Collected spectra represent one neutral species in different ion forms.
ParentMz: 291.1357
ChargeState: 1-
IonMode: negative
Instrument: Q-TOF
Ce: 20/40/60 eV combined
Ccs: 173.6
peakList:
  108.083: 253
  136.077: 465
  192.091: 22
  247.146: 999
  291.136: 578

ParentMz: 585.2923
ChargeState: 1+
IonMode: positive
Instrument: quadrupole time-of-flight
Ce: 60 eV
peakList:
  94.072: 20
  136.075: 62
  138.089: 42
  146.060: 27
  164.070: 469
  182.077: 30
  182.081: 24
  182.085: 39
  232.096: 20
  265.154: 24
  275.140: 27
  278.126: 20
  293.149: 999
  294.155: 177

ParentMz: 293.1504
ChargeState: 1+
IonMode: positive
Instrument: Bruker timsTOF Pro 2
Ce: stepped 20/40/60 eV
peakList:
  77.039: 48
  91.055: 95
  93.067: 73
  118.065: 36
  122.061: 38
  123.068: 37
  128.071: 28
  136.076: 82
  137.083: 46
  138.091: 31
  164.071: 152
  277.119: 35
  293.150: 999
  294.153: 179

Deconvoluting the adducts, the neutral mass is 292.1430 from 291.1357 as [M-H]-; 292.1425 from 585.2923 as [2M+H]+; 292.1431 from 293.1504 as [M+H]+.
Question: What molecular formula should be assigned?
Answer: C15H20N2O4
Question: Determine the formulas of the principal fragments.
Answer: from the [M-H]- precursor, 247.146 C14H19N2O2-; 136.077 C8H10NO-; 108.083 C7H10N-
Question: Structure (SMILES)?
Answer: CC(C)c1cc(C(=O)N2CC(C)C(C(=O)O)C2)cc(O)n1
